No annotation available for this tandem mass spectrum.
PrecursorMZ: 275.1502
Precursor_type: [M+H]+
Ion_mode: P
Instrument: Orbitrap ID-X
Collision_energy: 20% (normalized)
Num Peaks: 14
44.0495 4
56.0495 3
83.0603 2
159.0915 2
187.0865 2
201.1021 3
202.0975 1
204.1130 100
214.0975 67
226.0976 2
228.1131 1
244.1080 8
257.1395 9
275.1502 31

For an [M+H]+ ion, the uncharged species has mass 275.1502 - 1.0073 = 274.1429 Da.
With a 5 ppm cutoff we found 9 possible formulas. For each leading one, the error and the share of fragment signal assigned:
C14H18N4O2 -0.2 ppm, 99%
C6H20ClFN8O -1.2 ppm, 47%
C9H19ClN8 +2.9 ppm, 38%
C14H18N4O2 explains the most fragment signal, so it is taken as the formula (-0.2 ppm, 8 rings plus double bonds).
Assigned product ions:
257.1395 C14H17N4O+, loss of water (H2O)
244.1080 C13H14N3O2+, loss of methylamine (CH5N)
214.0975 C12H12N3O+, loss of C2H7NO
204.1130 C11H14N3O+, loss of C3H5NO
44.0495 C2H6N+, loss of C12H13N3O2
It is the C14H18N4O2 compound drawn as CNCC(=O)Nc1c(C)n(C)n(-c2ccccc2)c1=O.
